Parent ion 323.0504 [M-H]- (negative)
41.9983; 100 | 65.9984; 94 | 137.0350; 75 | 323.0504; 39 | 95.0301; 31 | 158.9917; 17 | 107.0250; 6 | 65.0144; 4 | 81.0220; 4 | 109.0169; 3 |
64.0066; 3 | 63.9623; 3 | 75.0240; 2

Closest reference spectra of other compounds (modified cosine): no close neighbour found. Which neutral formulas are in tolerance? C14H13FN2O4S (-1.0 ppm), C9H20Cl2FN2O3P (+1.3 ppm), C14H10F6O2 (-2.5 ppm), C12H19Cl2N2O2P (+4.8 ppm); 46 CHNOPSFCl formulas within 5 ppm. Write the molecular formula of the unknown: C14H13FN2O4S. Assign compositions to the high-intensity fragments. 137.0350 C6H5N2O2-, 65.9984 C3NO-, 41.9983 CNO-. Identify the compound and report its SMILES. Cc1cc(C(=O)N2CC(S(=O)(=O)c3ccc(F)cc3)C2)no1. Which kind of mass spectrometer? Orbitrap ID-X, MSn scans merged into one pseudo-MS2. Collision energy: stepped or merged NCE 20/30/40/60.
